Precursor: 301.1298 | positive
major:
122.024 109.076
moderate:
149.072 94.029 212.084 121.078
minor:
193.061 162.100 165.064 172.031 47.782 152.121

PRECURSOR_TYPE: [M+H]+
Determine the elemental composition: C15H16N4O3
Formula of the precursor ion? C15H17N4O3+
For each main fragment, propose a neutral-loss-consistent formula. 149.072 C8H9N2O+, 122.024 C6H4NO2+, 121.078 C7H9N2+, 109.076 C6H9N2+, 94.029 C5H4NO+
Connectivity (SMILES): Cc1ccnc(NC(=O)CN(C)C(=O)c2ccc(O)nc2)c1
Instrument: Bruker timsTOF Pro 2
CE: 40 eV
CCS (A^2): 258.6
